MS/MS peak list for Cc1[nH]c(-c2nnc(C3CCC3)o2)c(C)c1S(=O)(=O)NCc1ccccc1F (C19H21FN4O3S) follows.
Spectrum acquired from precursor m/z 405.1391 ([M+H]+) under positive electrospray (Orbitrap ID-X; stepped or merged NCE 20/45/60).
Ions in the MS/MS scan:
m/z	rel_int
405.1392	100
97.0759	47
109.0446	23
53.0384	20
80.0492	20
55.0540	19
189.0896	15
69.0444	7
377.1075	7
309.0707	7
232.1080	6
54.0337	6
